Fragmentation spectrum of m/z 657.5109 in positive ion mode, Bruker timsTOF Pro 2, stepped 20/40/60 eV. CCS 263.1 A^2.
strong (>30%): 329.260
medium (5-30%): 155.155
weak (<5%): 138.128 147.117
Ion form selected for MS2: [2M+H]+
Calc. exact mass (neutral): 328.2515
Which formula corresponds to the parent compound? C21H32N2O
Annotated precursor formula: C42H65N4O2+
Q: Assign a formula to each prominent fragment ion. 329.260 C21H33N2O+; 155.155 C9H19N2+
Q: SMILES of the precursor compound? CC(C)Cc1ccc(CC(=O)N2CCC(C3CCNC3)CC2)cc1
